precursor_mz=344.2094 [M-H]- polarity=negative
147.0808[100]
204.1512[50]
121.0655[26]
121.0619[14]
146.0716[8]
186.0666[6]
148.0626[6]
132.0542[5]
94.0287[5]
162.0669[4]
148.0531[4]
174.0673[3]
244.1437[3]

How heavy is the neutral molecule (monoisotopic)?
345.2165
Write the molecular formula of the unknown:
C18H27N5O2
Formula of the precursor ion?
C18H26N5O2-
Fragment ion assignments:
244.1437 C14H18N3O-; 204.1512 C12H18N3-; 186.0666 C10H8N3O-; 174.0673 C9H8N3O-; 162.0669 C8H8N3O-; 148.0531 C7H6N3O-; 146.0716 C8H8N3-; 94.0287 C5H4NO-
List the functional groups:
amide, lactam, tertiary amine, pyridine, piperidine, piperazine
Output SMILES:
Cc1cc(NC(=O)CN2CCNC(=O)C2)cnc1N1CCCCC1C
Instrument:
Bruker timsTOF Pro 2
Which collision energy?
60 eV
Collision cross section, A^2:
196.7
